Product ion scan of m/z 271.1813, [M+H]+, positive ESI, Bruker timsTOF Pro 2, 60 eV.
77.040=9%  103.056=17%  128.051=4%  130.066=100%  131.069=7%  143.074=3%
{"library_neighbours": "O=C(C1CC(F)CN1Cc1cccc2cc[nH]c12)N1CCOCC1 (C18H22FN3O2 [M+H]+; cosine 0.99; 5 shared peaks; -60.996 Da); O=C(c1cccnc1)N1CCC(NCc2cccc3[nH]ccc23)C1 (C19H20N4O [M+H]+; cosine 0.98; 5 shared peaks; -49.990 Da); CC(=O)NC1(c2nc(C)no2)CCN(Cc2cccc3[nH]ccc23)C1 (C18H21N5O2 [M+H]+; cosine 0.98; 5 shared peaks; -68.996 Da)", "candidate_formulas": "C9H24ClFN6 (+1.9 ppm), C17H22N2O (+3.0 ppm), C15H27O2P (-3.1 ppm), C11H24F2N2O3 (-5.5 ppm), C12H22F4N2 (+7.8 ppm); 11 CHNOPSFCl formulas within 10 ppm", "formula": "C17H22N2O", "fragments": "130.066 C9H8N+, 128.051 C9H6N+, 77.040 C6H5+", "groups": "amide; benzene ring; indole", "smiles": "C(CC(=O)N(C)C(C)C1CC1)c1ccc2[nH]ccc2c1"}
